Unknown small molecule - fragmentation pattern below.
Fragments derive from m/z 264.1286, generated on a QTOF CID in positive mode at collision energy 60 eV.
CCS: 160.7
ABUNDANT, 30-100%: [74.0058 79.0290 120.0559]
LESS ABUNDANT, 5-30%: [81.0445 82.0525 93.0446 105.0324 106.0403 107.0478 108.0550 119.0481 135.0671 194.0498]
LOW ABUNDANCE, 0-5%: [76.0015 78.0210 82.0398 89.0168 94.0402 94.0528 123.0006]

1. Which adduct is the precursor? [M+H]+
2. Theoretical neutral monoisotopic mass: 263.1205
3. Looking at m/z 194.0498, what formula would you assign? C7H8N5S+
4. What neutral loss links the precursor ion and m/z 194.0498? C5H10
5. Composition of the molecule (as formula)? C12H17N5S
6. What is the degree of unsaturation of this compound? 7
7. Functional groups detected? thioether
8. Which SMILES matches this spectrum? CCC(CC)Sc1nnc(-c2cnccn2)n1C
